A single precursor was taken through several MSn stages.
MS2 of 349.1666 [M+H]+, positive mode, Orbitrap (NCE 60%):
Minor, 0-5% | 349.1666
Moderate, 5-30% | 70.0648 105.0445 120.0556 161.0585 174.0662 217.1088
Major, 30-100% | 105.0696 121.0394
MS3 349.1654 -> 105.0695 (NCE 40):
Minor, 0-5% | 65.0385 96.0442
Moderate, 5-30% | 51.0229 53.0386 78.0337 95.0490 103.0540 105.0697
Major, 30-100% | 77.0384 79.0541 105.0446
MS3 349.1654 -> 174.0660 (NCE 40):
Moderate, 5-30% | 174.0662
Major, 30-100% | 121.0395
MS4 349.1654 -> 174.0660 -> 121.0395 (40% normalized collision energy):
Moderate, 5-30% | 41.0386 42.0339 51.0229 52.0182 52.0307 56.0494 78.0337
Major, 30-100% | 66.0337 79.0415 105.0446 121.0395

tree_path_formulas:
C20H21N4O2+ -(C12H12N4O2)-> C8H9+
C20H21N4O2+ -(C11H13NO)-> C9H8N3O+ -(C3H3N)-> C6H5N2O+
- Deduce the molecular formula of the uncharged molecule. C20H20N4O2
- Deduced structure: Cc1ccccc1CC(=O)N1CCC(c2nc(-c3ccncc3)no2)C1
- Putative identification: 2-(2-METHYLPHENYL)-1-{3-[3-(PYRIDIN-4-YL)-1,2,4-OXADIAZOL-5-YL]PYRROLIDIN-1-YL}ETHAN-1-ONE
